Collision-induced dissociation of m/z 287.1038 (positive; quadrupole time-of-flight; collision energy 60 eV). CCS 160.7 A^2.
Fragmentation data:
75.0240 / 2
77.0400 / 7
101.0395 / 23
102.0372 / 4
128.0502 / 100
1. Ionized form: [M+H]+
2. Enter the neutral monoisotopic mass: 286.0954
3. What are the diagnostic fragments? 77.0400 = phenyl
4. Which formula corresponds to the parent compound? C15H14N2O4
5. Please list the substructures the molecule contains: carboxylic acid; amide; benzene ring; pyridine; morpholine
6. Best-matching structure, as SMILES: O=C(O)C1COCCN1C(=O)c1nccc2ccccc12
